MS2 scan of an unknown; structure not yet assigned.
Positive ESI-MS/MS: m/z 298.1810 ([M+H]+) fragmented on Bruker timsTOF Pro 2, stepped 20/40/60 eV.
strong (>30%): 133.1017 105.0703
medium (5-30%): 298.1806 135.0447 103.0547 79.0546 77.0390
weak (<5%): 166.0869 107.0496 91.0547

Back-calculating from [M+H]+, 298.1810 - 1.0073 yields a neutral mass of 297.1737 Da.
The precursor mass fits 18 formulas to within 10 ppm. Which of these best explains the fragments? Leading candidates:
C16H24FNO3 -1.0 ppm, 100%
C19H23NO2 +2.8 ppm, 100%
C16H27NO2S -8.5 ppm, 100%
Parsimony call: C19H23NO2 (+2.8 ppm, RDBE 9) beats C16H24FNO3, which covers the fragments equally but needs more heteroatom kinds.
Assigned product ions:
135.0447 C8H7O2+, loss of C11H17N
133.1017 C10H13+, loss of C9H11NO2
107.0496 C7H7O+, loss of C12H17NO
105.0703 C8H9+, loss of C11H15NO2
103.0547 C8H7+, loss of C11H17NO2
79.0546 C6H7+, loss of C13H17NO2
77.0390 C6H5+, loss of C13H19NO2; phenyl
The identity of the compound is c1cc(CC(C)N(C)Cc2ccc(C(=O)O)cc2)ccc1C, formula C19H23NO2.
